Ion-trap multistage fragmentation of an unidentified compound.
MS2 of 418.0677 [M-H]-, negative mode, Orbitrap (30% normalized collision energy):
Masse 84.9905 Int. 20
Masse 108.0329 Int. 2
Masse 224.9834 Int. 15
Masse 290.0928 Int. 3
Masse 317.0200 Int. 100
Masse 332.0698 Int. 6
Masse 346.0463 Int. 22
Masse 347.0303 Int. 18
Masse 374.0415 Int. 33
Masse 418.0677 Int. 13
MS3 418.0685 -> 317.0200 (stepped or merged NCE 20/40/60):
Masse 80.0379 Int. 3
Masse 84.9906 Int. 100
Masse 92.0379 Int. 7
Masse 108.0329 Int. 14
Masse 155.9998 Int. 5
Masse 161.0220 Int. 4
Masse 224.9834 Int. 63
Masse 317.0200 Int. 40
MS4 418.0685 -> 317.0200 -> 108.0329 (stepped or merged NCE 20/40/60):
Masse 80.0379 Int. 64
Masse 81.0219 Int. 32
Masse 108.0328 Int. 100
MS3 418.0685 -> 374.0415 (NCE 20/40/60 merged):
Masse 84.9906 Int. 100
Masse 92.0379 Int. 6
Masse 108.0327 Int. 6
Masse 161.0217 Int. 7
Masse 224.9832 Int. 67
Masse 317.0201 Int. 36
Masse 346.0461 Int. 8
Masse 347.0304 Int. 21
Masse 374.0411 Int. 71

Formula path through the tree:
C16H15F3N3O5S- -(C2H4O)-> C14H11F3N3O4S-
{"formula": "C16H16F3N3O5S", "smiles": "CC(O)CNC(=O)c1ncc(S(=O)(=O)c2ccc(OC(F)(F)F)cc2)cc1N"}
